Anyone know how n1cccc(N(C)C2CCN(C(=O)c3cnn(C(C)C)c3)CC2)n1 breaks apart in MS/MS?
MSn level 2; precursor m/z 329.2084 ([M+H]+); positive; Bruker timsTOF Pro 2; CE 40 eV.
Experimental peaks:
mz,intensity
95.0243,100
110.0716,5
137.0716,71
219.1248,3
CCS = 183.6
